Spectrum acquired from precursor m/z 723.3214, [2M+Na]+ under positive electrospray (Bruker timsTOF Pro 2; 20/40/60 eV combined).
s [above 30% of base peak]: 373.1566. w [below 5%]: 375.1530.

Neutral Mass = 350.1664
Formula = C18H26N2O3S
